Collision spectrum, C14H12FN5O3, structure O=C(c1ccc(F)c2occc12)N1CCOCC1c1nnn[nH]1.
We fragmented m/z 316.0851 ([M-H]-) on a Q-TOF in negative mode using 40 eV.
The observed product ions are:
68.013(35), 115.018(467), 135.025(999), 179.015(96), 184.041(27), 204.046(66), 316.082(33)
